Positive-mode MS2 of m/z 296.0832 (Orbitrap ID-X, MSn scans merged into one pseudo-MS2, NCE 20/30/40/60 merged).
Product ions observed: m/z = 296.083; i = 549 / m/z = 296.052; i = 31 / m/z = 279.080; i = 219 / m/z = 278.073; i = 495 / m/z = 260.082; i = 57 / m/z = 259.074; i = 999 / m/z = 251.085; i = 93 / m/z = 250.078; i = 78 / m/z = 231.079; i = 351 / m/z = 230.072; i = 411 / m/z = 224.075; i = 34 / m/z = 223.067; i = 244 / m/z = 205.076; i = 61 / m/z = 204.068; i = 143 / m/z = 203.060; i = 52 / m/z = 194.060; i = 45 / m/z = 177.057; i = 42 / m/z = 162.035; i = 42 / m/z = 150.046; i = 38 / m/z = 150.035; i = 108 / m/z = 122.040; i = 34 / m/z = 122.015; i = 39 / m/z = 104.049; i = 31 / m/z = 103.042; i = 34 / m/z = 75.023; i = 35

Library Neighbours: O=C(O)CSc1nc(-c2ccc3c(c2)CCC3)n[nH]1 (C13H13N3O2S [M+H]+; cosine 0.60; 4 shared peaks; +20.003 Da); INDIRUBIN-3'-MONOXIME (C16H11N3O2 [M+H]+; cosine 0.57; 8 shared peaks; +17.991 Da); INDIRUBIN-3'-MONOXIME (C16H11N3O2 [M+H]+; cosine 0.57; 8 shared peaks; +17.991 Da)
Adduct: [M+H]+
Candidate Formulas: C8H12ClF2N7O (-0.2 ppm), C10H18ClN3O3S (+0.6 ppm), C16H10FN3O2 (+0.7 ppm); 21 CHNOPSFCl formulas within 5 ppm
Formula: C16H10FN3O2
Fragments: 278.073 C16H9FN3O+, 259.074 C16H9N3O+, 230.072 C15H8N3+
Neutral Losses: H2O (water) to 278.073
Smiles: O=Nc1c(-c2c(O)[nH]c3ccc(F)cc23)[nH]c2ccccc12
Name: 5'-fluoroindirubinoxime
